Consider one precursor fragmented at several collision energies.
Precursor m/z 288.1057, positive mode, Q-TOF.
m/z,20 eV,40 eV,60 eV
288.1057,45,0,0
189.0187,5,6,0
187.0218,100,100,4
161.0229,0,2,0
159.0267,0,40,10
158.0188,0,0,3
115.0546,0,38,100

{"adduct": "[M+H]+", "fragments": "187.0218 C11H7OS+; 159.0267 C10H7S+", "formula": "C16H17NO2S", "smiles": "O=C(NC1CCCOC1)c1cscc1-c1ccccc1", "name": "N-[(3R)-oxan-3-yl]-4-phenylthiophene-3-carboxamide"}
